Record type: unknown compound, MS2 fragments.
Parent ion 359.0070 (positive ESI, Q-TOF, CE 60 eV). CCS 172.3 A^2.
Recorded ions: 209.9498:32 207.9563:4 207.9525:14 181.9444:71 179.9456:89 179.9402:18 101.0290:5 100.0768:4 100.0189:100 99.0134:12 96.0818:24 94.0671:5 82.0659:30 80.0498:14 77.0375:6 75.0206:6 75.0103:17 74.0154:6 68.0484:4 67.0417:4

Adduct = [M+H]+
Neutral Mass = 357.9987
Precursor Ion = C13H16BrN2O3S+
Fragments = 179.9456 C7H3BrN+, 101.0290 C4H7NS+, 100.0189 C7H2N+, 99.0134 C4H5NS+, 96.0818 C6H10N+, 82.0659 C5H8N+, 80.0498 C5H6N+, 77.0375 C6H5+
Diagnostic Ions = 77.0375 = phenyl
Formula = C13H15BrN2O3S
Rdbe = 7
Groups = alcohol; nitrile; sulfonamide; benzene ring; pyrrolidine; aryl bromide
Smiles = CC1CN(S(=O)(=O)c2cc(Br)cc(C#N)c2)CC1CO
